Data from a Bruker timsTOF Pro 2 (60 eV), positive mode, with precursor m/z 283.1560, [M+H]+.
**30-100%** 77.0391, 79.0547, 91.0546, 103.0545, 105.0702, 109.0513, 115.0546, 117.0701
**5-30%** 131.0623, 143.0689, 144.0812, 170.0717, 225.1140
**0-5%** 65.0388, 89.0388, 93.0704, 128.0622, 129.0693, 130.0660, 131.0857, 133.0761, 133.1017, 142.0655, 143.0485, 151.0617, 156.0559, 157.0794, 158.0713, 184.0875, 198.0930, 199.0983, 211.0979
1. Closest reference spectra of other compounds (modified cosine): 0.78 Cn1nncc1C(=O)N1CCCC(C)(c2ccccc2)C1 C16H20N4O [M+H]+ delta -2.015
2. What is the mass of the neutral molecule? 282.1481
3. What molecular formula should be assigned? C16H18N4O
4. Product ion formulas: 117.0701 C9H9+; 115.0546 C9H7+; 105.0702 C8H9+; 91.0546 C7H7+; 77.0391 C6H5+
5. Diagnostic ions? 91.0546 = benzyl/tropylium, 77.0391 = phenyl
6. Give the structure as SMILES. Cc1cc(Oc2cc(C(C)C)ccc2C)n2ncnc2n1
